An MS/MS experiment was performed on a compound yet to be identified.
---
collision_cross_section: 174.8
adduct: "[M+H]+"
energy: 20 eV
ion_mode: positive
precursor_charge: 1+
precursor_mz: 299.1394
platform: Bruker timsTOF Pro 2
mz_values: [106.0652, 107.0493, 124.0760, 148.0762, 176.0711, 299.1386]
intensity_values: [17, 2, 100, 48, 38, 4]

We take [M+H]+, so the intact neutral weighs 299.1394 - 1.0073 = 298.1321 Da.
Candidates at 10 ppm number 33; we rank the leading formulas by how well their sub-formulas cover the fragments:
C17H18N2O3 +1.3 ppm, 100%
C14H19FN2O4 -2.6 ppm, 100%
C11H19N6O2P +4.7 ppm, 100%
Coverage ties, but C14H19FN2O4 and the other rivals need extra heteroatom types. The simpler C17H18N2O3 is right (+1.3 ppm; RDBE 10).
Which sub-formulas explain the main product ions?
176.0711 C10H10NO2+, loss of C7H9NO
148.0762 C9H10NO+, loss of C8H9NO2
124.0760 C7H10NO+, loss of C10H9NO2
106.0652 C7H8N+, loss of C10H11NO3
Observed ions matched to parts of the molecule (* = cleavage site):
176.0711 *C(=O)Cc1ccc(NC(C)=O)cc1
148.0762 *Cc1ccc(NC(C)=O)cc1
124.0760 *Nc1ccc(C)cc1O
Structure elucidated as c1(NC(C)=O)ccc(CC(=O)Nc2ccc(C)cc2O)cc1; its formula is C17H18N2O3.
